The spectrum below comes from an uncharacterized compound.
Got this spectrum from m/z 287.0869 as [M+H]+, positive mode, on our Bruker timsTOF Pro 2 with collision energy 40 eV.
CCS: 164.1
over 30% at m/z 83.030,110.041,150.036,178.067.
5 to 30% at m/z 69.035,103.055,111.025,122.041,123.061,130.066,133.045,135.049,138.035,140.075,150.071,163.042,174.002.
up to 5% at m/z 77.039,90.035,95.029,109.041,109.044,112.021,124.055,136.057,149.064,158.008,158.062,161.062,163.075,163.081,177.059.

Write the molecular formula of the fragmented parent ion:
C12H16FN2O3S+
Which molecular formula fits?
C12H15FN2O3S
Groups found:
amide; sulfonamide; benzene ring; aryl fluoride
Deduced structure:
CN(C)S(=O)(=O)c1cc(NC(=O)C2CC2)ccc1F
Substance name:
N-[3-(dimethylsulfamoyl)-4-fluorophenyl]cyclopropanecarboxamide
